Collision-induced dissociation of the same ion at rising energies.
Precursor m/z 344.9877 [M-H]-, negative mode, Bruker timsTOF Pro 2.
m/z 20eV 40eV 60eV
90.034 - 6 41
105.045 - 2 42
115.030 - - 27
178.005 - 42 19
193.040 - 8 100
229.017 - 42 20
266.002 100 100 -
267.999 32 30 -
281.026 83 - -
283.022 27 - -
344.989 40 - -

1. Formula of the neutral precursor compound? C13H12Cl2N2O3S
2. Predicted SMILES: COc1c(S(=O)(=O)Nc2ncccc2C)ccc(Cl)c1Cl
